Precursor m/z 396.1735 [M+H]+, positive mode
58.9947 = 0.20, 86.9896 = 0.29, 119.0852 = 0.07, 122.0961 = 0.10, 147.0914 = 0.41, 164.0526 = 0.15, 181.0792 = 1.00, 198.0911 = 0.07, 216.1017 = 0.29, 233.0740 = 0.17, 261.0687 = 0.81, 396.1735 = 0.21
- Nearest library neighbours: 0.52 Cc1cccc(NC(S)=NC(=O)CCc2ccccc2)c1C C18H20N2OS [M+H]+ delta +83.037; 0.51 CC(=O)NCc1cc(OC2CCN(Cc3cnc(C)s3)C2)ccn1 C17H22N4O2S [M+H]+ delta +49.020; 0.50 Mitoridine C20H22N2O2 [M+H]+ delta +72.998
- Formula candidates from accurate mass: C21H27ClFNO3 (-0.3 ppm), C22H25N3O2S (-1.3 ppm), C13H25N5O9 (+2.5 ppm); 51 CHNOPSFCl formulas within 5 ppm
- What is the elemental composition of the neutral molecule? C22H25N3O2S
- Which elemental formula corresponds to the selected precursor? C22H26N3O2S+
- What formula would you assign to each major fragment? 261.0687 C13H13N2O2S+, 181.0792 C9H13N2S+, 147.0914 C9H11N2+
- Degrees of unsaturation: 12
- Annotation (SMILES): O=C1N=C(Nc2ccc(C)c(C)c2)SC1CC(=O)Nc1c(C)cc(C)cc1C
- Instrument: Orbitrap ID-X
- Energy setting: stepped or merged NCE 20/30/60
